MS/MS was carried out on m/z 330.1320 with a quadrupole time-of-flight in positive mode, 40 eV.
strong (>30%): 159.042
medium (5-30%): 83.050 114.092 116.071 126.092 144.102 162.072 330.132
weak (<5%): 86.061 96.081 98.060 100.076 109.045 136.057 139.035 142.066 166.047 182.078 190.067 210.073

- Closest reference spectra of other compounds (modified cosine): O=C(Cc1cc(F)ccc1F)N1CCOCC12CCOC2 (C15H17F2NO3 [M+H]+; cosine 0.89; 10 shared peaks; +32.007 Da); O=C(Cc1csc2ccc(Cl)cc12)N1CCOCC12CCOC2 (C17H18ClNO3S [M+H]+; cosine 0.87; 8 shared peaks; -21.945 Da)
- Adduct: [M+H]+
- exact_mass_neutral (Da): 329.1239
- From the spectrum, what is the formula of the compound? C16H18F3NO3
- Give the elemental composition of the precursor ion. C16H19F3NO3+
- Compound: 1-{2,9-dioxa-6-azaspiro[4.5]decan-6-yl}-2-[2-(trifluoromethyl)phenyl]ethan-1-one
- What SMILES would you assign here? O=C(Cc1ccccc1C(F)(F)F)N1CCOCC12CCOC2
